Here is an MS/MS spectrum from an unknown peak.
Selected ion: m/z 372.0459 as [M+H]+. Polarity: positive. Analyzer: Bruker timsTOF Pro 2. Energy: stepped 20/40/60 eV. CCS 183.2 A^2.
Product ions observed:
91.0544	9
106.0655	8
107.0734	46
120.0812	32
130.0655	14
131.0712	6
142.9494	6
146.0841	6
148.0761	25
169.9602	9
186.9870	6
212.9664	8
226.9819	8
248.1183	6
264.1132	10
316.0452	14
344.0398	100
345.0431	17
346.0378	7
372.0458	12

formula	C16H14BrN5O
smiles	Cc1cccc(-n2cc(C(=O)Nc3ccc(Br)c(C)n3)nn2)c1
